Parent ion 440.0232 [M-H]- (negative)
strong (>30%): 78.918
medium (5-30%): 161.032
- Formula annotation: C18H15BrF3N3O2
- Structure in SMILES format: O=C(Cc1ccccc1Br)N1CCN(c2ccnc(C(F)(F)F)c2)C(=O)C1
- Instrument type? Orbitrap ID-X
- Energy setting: NCE 45%
